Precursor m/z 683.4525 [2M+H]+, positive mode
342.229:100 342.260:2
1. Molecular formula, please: C19H27N5O
2. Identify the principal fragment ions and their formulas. 342.229 C19H28N5O+
3. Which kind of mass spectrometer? Bruker timsTOF Pro 2
4. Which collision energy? 20 eV
5. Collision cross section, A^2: 270.6
